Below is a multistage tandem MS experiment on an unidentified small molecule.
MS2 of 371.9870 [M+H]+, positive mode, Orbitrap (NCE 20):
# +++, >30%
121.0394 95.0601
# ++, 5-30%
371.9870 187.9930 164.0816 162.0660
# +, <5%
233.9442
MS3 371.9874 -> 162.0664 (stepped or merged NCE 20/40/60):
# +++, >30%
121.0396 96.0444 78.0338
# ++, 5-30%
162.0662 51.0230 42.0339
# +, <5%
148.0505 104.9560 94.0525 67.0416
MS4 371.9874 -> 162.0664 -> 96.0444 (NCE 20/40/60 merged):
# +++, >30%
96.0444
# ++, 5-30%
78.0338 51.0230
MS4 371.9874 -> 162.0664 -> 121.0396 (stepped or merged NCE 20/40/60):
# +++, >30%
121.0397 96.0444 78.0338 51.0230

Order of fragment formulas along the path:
C13H11ClN3O4S2+ -(C5H3ClO3S2)-> C8H8N3O+ -(C2H3N)-> C6H5N2O+
Neutral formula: C13H10ClN3O4S2. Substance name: Lornoxicam. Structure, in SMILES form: CN1C(C(=O)Nc2ccccn2)=C(O)c2sc(Cl)cc2S1(=O)=O.
